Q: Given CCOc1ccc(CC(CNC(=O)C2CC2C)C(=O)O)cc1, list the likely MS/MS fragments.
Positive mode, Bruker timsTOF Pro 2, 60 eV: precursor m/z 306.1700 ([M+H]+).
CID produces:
77.0400 : 0.12
79.0551 : 0.07
83.0502 : 0.21
94.0415 : 0.03
103.0555 : 0.06
105.0706 : 0.22
107.0502 : 1.00
115.0547 : 0.06
131.0508 : 0.04
133.0645 : 0.06
135.0816 : 0.10
Ion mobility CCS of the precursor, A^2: 252.7
